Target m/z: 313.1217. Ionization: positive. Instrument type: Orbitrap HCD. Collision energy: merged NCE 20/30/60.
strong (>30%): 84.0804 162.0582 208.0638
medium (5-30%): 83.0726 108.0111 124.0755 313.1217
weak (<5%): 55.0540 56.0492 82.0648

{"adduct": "[M+H]+", "diagnostic_ions": "84.0804 = tetrahydropyridinium (piperidine type)", "formula": "C14H20N2O4S", "smiles": "C(=O)(Nc1ccccc1OC)C1CCCN(S(C)(=O)=O)C1"}
